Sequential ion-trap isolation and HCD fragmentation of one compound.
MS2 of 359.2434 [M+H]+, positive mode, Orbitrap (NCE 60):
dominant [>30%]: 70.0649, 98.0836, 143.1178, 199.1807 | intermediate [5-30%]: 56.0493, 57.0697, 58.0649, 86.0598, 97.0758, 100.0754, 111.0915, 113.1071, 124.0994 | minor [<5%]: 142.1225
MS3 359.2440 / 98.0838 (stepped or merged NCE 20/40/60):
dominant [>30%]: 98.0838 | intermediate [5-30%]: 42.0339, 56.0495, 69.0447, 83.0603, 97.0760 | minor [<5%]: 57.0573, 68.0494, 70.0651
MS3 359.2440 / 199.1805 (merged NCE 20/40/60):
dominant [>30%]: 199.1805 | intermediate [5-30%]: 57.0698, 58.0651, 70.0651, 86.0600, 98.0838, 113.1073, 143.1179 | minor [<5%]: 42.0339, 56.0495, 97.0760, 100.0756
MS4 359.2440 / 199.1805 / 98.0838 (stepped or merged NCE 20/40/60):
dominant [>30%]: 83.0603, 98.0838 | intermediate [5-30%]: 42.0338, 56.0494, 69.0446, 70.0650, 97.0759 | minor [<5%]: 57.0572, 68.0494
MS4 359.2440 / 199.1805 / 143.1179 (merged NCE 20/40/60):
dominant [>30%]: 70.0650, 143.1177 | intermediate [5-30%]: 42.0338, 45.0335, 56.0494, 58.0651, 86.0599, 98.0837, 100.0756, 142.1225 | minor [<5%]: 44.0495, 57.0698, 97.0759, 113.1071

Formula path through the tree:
C20H31N4O2+, minus C15H21N2O2 gives C5H10N2+
C20H31N4O2+, minus C9H8N2O gives C11H23N2O+, minus C6H13O gives C5H10N2+
C20H31N4O2+, minus C9H8N2O gives C11H23N2O+, minus C4H8 gives C7H15N2O+
Q: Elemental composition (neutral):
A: C20H30N4O2
Q: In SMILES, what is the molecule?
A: Cc1ccc(-c2noc(CN3CCN(CC(O)C(C)(C)C)CC3)n2)cc1
Q: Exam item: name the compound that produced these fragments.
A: 3,3-dimethyl-1-(4-{[3-(4-methylphenyl)-1,2,4-oxadiazol-5-yl]methyl}piperazin-1-yl)butan-2-ol
